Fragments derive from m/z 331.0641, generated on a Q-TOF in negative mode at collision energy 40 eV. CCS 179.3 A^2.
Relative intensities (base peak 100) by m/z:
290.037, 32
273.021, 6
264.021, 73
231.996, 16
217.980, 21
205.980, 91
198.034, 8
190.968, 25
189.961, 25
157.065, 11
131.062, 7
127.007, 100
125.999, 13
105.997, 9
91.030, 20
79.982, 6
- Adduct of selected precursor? [M-H]-
- Neutral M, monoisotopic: 332.0710
- Give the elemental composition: C12H17ClN4O3S
- Fragment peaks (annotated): 290.037 C10H13ClN3O3S-; 264.021 C8H11ClN3O3S-; 205.980 C5H5ClN3O2S-; 190.968 C5H4ClN2O2S-; 127.007 C5H4ClN2-
- Write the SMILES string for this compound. C(CO)CNc1ncc(S(=O)(=O)NC(C)CC#N)cc1Cl
